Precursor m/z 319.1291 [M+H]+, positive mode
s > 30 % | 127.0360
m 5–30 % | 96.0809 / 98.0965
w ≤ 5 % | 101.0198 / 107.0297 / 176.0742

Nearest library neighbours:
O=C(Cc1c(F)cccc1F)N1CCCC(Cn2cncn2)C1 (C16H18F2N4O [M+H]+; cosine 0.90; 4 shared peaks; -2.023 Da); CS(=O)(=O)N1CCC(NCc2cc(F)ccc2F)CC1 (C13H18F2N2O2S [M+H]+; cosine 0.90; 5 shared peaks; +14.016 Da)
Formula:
C14H20F2N2O2S
Fragment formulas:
176.0742 C7H14NO2S+; 127.0360 C7H5F2+; 98.0965 C6H12N+; 96.0809 C6H10N+
Proposed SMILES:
C1(NCc2ccc(F)cc2F)CCN(S(C)(=O)=O)CC1C
Proposed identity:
N-[(2,4-difluorophenyl)methyl]-1-methanesulfonyl-3-methylpiperidin-4-amine
Instrument:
Bruker timsTOF Pro 2
Energy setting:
40 eV
Collision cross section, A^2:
165.6
